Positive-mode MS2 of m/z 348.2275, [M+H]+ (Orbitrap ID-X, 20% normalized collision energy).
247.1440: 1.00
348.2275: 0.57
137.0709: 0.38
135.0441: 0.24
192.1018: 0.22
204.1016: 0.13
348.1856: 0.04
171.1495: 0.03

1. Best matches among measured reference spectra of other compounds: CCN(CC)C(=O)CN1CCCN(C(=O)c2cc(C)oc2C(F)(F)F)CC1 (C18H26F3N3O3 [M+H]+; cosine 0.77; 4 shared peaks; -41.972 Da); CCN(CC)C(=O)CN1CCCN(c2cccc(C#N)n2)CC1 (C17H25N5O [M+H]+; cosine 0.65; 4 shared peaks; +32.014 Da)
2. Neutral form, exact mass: 347.2209
3. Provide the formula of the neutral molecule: C19H29N3O3
4. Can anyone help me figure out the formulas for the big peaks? 247.1440 C14H19N2O2+; 204.1016 C12H14NO2+; 192.1018 C11H14NO2+; 137.0709 C7H9N2O+; 135.0441 C8H7O2+
5. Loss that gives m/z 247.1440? C5H11NO
6. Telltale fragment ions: 135.0441 = methylenedioxybenzyl or methoxybenzoyl
7. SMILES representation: CCN(CC)C(=O)CN1CCCN(C(=O)c2ccccc2OC)CC1
